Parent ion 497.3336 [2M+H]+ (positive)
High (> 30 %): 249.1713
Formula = C13H20N4O
Rdbe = 6
Groups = urea; pyrrolidine; pyrazole
Name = 2-methyl-N-(4,5,6,7-tetrahydro-1H-indazol-6-yl)pyrrolidine-1-carboxamide
Smiles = CC1CCCN1C(=O)NC1CCc2cn[nH]c2C1
Instrument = Bruker timsTOF Pro 2
Collision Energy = 20 eV
Ccs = 223.0
